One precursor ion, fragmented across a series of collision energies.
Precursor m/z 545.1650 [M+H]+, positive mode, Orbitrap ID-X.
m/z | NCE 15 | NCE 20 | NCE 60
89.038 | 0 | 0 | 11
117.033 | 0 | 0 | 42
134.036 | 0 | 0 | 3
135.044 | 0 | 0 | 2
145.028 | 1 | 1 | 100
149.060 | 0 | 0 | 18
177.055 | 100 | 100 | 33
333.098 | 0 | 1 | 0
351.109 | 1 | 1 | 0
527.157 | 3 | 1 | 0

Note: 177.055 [C10H9O3+] is the top peak at low CE, replaced by 145.028 [C9H5O2+] once the energy is high.
Q: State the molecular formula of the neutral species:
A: C27H28O12
Q: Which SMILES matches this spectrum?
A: COc1cc(C=CC(=O)OC2CC(O)(C(=O)O)CC(O)C2OC(=O)C=Cc2ccc(O)c(OC)c2)ccc1O
Q: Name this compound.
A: 4,5-Diferuloylquinic acid
